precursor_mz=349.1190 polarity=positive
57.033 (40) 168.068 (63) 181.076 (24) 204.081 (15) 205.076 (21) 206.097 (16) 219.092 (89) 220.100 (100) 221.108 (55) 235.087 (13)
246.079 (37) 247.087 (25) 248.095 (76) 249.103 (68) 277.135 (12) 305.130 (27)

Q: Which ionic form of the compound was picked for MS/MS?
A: [M+H]+
Q: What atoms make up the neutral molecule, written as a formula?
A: C20H16N2O4
Q: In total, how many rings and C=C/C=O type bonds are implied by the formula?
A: 14
Q: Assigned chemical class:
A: Alkaloids and derivatives / Camptothecins
Q: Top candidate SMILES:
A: CCC1(O)C(=O)OCc2c1cc1n(c2=O)Cc2cc3ccccc3nc2-1
Q: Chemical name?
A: camptothecin
Q: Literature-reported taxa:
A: Camptotheca acuminata, Nothapodytes nimmoniana, among others
Q: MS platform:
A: Orbitrap ID-X
Q: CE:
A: NCE 60%
